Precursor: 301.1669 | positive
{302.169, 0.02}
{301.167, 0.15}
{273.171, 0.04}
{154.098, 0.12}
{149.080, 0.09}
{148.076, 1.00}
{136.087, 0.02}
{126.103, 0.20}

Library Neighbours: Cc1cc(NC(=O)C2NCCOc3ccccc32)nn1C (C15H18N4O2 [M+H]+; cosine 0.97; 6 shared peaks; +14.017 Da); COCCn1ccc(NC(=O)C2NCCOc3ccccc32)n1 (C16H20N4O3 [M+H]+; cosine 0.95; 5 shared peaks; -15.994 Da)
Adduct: [M+H]+
Formula: C16H20N4O2
Fragments: 273.171 C15H21N4O+; 154.098 C7H12N3O+; 148.076 C9H10NO+; 126.103 C6H12N3+
Smiles: CCc1cc(NC(=O)C2NCCOc3ccccc32)nn1C
Instrument: Bruker timsTOF Pro 2
Collision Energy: 20 eV
